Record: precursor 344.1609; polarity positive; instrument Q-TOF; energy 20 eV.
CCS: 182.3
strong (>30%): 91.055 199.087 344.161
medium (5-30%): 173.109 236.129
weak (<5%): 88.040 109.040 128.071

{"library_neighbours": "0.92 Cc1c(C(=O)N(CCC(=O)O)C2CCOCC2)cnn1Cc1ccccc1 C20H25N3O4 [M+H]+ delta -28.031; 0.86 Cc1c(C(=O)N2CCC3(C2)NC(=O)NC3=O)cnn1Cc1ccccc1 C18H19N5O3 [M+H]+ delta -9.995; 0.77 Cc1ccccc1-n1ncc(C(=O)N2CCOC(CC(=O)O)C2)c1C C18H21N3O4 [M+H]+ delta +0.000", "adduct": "[M+H]+", "candidate_formulas": "C18H21N3O4 (+1.2 ppm), C12H27Cl2N5O2 (-1.6 ppm), C12H26ClN3O6 (+7.6 ppm); 51 CHNOPSFCl formulas within 10 ppm", "formula": "C18H21N3O4", "smiles": "c1cccc(Cn2ncc(C(=O)N3CCOC(CC(=O)O)C3)c2C)c1", "name": "2-[4-(1-benzyl-5-methyl-1H-pyrazole-4-carbonyl)morpholin-2-yl]acetic acid"}
